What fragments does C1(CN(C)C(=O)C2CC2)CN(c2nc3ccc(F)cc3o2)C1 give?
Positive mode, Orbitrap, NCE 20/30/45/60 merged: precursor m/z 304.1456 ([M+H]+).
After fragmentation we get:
304.146 100 C16H19FN3O2+
69.033 55 C4H5O+
236.119 46 C12H15FN3O+
165.046 23 C8H6FN2O+
152.107 21 C9H14NO+
205.077 19 C11H10FN2O+
44.049 19 C2H6N+
84.081 11 C5H10N+
41.038 5 C3H5+
134.040 5
219.093 4 C12H12FN2O+
112.076 3 C6H10NO+
